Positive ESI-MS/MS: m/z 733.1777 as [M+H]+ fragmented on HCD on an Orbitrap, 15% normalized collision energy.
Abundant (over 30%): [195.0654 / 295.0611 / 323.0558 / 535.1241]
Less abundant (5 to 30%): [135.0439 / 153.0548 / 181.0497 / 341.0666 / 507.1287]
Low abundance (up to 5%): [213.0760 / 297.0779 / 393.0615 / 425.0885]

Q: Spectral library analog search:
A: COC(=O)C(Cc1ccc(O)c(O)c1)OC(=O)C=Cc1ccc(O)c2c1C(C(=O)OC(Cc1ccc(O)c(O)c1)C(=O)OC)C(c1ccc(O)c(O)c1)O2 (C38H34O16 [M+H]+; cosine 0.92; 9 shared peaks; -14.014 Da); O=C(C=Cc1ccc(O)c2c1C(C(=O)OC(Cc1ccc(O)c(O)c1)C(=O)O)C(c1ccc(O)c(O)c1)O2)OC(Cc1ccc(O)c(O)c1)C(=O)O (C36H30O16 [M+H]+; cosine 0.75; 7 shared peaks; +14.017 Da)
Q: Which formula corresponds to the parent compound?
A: C37H32O16
Q: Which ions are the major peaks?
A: 535.1241 C28H23O11+; 323.0558 C18H11O6+; 195.0654 C10H11O4+
Q: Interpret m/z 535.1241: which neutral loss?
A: C9H10O5
Q: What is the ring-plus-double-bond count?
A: 22
Q: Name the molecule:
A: 9'-Methyl lithospermate B
Q: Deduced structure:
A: COC(=O)C(Cc1ccc(O)c(O)c1)OC(=O)C=Cc1ccc(O)c2c1C(C(=O)OC(Cc1ccc(O)c(O)c1)C(=O)O)C(c1ccc(O)c(O)c1)O2
